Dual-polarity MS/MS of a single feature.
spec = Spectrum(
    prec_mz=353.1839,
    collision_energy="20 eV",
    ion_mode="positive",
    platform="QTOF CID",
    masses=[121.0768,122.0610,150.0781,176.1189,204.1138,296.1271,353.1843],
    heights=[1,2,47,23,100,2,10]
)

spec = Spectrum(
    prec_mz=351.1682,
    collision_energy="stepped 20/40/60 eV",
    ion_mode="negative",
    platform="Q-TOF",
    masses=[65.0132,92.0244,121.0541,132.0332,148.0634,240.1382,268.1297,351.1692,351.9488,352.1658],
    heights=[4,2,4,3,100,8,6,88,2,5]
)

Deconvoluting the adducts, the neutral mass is 352.1766 from 353.1839 as [M+H]+, 352.1755 from 351.1682 as [M-H]-.
FORMULA: C17H20N8O
FRAGMENTS: from the [M-H]- precursor, 268.1297 C13H14N7-, 148.0634 C6H6N5-, 65.0132 C3HN2-
SMILES: Cn1nccc1C1C(Nc2ncnc3c2cnn3C)CC(=O)N1C1CC1
